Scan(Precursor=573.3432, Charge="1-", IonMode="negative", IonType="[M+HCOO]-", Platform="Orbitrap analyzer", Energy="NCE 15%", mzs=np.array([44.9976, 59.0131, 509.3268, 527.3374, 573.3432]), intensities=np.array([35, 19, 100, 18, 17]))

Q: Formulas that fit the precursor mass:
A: C32H48O6 (-0.2 ppm), C18H42F6N10O (+0.5 ppm), C25H46ClFN8O (-3.2 ppm); 65 CHNOPSFCl formulas within 5 ppm
Q: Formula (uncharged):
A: C32H48O6
Q: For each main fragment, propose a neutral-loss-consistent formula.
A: 509.3268 C32H45O5-, 59.0131 C2H3O2-, 44.9976 CHO2-
Q: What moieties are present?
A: ester; ketone; alcohol; epoxide; steroid-type tetracycle
Q: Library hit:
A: Alisol C monoacetate
Q: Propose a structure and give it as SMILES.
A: CC(=O)OC(CC(C)C1=C2CC(O)C3C4(C)CCC(=O)C(C)(C)C4CCC3(C)C2(C)CC1=O)C1OC1(C)C
Q: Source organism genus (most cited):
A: Alisma
